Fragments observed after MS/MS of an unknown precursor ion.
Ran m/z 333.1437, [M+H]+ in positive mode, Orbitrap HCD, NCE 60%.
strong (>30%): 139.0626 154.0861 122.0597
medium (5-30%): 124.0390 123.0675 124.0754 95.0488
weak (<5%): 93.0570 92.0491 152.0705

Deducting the [M+H]+ adduct from the precursor gives 333.1437 - 1.0073 = 332.1364 Da.
Candidates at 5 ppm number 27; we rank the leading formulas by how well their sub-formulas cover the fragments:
C12H21ClN6O3 +0.2 ppm, 100%
C11H21N6O4P +0.7 ppm, 100%
C10H17FN8O4 +2.2 ppm, 100%
C17H20N2O5 -2.4 ppm, 100%
C10H20N8O3S -4.5 ppm, 100%
Equal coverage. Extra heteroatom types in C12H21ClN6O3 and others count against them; C17H20N2O5 stands (-2.4 ppm, RDBE 9).
Top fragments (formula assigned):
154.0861 C8H12NO2+, loss of C9H9NO3
139.0626 C7H9NO2+, loss of C10H12NO3
124.0754 C7H10NO+, loss of C10H11NO4
123.0675 C7H9NO+, loss of C10H12NO4
122.0597 C7H8NO+, loss of C10H13NO4
95.0488 C6H7O+, loss of C11H14N2O4
93.0570 C6H7N+, loss of C11H14NO5
92.0491 C6H6N+, loss of C11H15NO5
What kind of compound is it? Benzenoids / Benzene and substituted derivatives
We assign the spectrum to 1,3-bis(2,4-dimethoxyphenyl)urea, formula C17H20N2O5, SMILES COc1ccc(NC(=O)Nc2ccc(OC)cc2OC)c(OC)c1.
